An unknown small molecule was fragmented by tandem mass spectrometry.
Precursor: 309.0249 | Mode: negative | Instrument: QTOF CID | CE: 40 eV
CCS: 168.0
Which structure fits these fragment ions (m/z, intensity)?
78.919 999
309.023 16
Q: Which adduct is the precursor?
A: [M-H]-
Q: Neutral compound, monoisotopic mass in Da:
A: 310.0317
Q: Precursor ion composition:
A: C13H14BrN2O2-
Q: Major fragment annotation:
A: 78.919 Br-
Q: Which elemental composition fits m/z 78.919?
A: Br-
Q: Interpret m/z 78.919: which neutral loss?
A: C13H14N2O2
Q: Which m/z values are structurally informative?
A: 78.919 = bromide
Q: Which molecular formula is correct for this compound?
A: C13H15BrN2O2
Q: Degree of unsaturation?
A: 7
Q: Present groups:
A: amide, lactam, benzene ring, aryl bromide
Q: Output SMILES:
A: Cc1cc(Br)cc(C(=O)NC2CCC(=O)NC2)c1
